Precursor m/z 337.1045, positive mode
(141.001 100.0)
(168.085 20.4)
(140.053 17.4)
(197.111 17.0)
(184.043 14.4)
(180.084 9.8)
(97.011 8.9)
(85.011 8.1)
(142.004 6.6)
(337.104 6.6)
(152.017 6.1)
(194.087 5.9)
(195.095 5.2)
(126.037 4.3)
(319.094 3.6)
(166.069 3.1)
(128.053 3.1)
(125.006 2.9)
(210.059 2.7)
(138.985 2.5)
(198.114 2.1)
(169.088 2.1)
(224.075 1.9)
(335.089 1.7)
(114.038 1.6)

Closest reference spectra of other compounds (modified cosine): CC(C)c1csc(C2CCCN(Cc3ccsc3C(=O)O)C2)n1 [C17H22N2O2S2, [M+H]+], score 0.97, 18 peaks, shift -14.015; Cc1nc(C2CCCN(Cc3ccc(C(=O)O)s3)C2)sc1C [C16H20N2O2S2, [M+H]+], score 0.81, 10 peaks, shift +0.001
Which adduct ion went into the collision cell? [M+H]+
Exact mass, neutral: 336.0966
Composition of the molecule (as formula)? C16H20N2O2S2
Translate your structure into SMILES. Cc1nc(C2CCCN(Cc3ccsc3C(=O)O)C2)sc1C
MS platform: Bruker timsTOF Pro 2
Energy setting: 40 eV
CCS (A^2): 171.1
